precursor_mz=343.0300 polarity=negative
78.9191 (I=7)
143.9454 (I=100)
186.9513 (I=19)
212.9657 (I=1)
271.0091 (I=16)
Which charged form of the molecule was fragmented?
[M-H]-
Q: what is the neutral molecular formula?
C13H17BrN2O4
Name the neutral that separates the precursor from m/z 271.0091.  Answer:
C3H4O2
Structurally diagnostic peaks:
78.9191 = bromide
Tentative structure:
CCn1cc(Br)cc1C(=O)N1CCC(OC)(C(=O)O)C1
Which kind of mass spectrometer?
Bruker timsTOF Pro 2
Which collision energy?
40 eV
CCS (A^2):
171.5
